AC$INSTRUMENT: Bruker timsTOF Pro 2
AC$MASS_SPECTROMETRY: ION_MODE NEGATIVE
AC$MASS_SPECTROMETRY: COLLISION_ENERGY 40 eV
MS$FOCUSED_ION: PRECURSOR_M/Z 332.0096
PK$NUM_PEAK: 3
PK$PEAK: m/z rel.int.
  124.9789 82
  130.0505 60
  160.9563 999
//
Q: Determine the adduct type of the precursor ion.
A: [M-H]-
Q: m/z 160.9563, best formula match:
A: C6H3Cl2O-
Q: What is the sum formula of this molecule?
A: C13H13Cl2NO5
Q: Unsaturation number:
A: 7
Q: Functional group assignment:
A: carboxylic acid; amide; benzene ring; morpholine; aryl chloride
Q: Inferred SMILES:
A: O=C(O)C1CN(C(=O)COc2ccc(Cl)cc2Cl)CCO1
